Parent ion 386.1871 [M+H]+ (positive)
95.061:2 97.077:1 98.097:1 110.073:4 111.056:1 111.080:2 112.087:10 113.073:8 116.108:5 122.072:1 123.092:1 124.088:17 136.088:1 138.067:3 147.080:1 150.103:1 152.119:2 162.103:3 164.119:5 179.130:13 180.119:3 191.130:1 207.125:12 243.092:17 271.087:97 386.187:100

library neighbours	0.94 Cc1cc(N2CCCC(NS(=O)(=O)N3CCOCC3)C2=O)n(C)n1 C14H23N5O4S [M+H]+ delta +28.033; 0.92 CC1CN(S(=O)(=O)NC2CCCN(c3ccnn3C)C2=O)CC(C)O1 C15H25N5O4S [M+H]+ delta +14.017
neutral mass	385.1784
formula	C16H27N5O4S
fragments	271.087 C10H15N4O3S+; 243.092 C9H15N4O2S+; 124.088 C6H10N3+
smiles	O=S(=O)(NC1CCCN(c2cc(C)nn2C)C1=O)N1CC(C)OC(C)C1
name	N-[1-(1,3-dimethyl-1H-pyrazol-5-yl)-2-oxopiperidin-3-yl]-2,6-dimethylmorpholine-4-sulfonamide
instrument	Bruker timsTOF Pro 2
collision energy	20/40/60 eV combined
ccs	191.8
